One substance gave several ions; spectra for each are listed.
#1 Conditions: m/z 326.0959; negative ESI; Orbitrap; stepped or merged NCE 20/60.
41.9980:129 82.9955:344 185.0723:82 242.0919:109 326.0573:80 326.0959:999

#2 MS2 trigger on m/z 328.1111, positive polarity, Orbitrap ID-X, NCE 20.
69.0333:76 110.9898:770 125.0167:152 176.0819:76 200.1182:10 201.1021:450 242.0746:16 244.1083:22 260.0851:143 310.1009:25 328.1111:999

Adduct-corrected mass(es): 327.1032 from 326.0959 as [M-H]-, 327.1038 from 328.1111 as [M+H]+.
{"formula": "C17H17N3O2S", "fragments": "from the [M+H]+ precursor, 260.0851 C13H14N3OS+; 201.1021 C12H13N2O+; 176.0819 C9H10N3O+; 125.0167 C5H5N2S+; 110.9898 C5H3OS+", "smiles": "CC(=NNC(=O)c1cccs1)c1cccc(NC(=O)C2CC2)c1"}
